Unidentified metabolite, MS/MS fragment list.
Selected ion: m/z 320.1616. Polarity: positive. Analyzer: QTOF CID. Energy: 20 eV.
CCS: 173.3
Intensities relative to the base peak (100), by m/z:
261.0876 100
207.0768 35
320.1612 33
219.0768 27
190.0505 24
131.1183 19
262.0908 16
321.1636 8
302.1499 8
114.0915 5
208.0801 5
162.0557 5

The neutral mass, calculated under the [M+H]+ assumption, is 320.1616 - 1.0073 = 319.1543 Da.
Tolerance 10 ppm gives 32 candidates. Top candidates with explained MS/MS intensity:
C9H21N9O2S +1.4 ppm, 89%
C16H21N3O4 +3.5 ppm, 89%
C14H23F2N3OS +4.2 ppm, 89%
Parsimony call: C16H21N3O4 (+3.5 ppm, RDBE 8) beats C9H21N9O2S, which covers the fragments equally but needs more heteroatom kinds.
Observed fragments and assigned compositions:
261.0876 C13H13N2O4+, loss of C3H9N
219.0768 C11H11N2O3+, loss of C5H11NO
207.0768 C10H11N2O3+, loss of C6H11NO
190.0505 C10H8NO3+, loss of C6H14N2O
131.1183 C6H15N2O+, loss of C10H7NO3
Which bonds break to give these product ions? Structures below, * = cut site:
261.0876 *C(=O)CCNC(=O)Cc1nc(-c2ccco2)oc1C
219.0768 *CNC(=O)Cc1nc(-c2ccco2)oc1C
207.0768 *NC(=O)Cc1nc(-c2ccco2)oc1C
190.0505 *C(=O)Cc1nc(-c2ccco2)oc1C
Taken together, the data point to CCCNC(=O)CCNC(=O)Cc1nc(-c2ccco2)oc1C (C16H21N3O4).
